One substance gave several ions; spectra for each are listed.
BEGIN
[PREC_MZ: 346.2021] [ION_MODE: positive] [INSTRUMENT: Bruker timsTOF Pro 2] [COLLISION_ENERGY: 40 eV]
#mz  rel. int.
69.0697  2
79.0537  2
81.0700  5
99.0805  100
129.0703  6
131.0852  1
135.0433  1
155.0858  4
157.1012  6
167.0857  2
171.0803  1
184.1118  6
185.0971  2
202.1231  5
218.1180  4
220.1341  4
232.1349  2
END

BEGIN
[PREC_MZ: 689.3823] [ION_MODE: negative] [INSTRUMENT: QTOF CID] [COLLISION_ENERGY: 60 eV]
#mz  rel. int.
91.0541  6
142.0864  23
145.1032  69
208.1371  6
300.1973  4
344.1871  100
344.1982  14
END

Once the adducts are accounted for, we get 345.1948 from 346.2021 as [M+H]+, 345.1948 from 689.3823 as [2M-H]-.
- Suggest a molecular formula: C20H27NO4
- Annotate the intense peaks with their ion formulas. from the [M+H]+ precursor, 184.1118 C13H14N+, 157.1012 C12H13+, 129.0703 C10H9+, 99.0805 C6H11O+, 81.0700 C6H9+
- Translate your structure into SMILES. CC1(C(=O)N2CCC(Cc3ccccc3C(=O)O)CC2)CCCOC1
- Which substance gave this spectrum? 2-{[1-(3-methyloxane-3-carbonyl)piperidin-4-yl]methyl}benzoic acid
